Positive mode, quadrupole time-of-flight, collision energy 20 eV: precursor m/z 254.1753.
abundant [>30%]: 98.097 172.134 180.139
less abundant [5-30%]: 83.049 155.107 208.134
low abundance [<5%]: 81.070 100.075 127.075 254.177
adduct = [M+H]+
neutral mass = 253.1678
precursor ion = C14H24NO3+
fragments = 180.139 C11H18NO+, 172.134 C9H18NO2+, 98.097 C6H12N+
neutral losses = C3H6O2 (C3H6O2 (methyl acetate or propionic acid)) to 180.139
formula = C14H23NO3
rdbe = 4
groups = ester; amide
smiles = CCOC(=O)C1(NC(=O)C2CCC2)CCCCC1
name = ethyl 1-cyclobutaneamidocyclohexane-1-carboxylate
